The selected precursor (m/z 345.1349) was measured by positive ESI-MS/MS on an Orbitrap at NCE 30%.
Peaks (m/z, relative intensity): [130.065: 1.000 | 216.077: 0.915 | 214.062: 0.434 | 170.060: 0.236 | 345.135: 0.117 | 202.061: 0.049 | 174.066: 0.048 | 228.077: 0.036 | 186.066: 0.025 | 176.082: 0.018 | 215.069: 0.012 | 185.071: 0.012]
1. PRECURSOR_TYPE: [M+H]+
2. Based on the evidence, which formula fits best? C20H16N4O2
3. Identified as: Glyantrypine
4. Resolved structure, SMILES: C1(=O)NCc2nc3ccccc3c(=O)n2C1Cc1c[nH]c2ccccc12
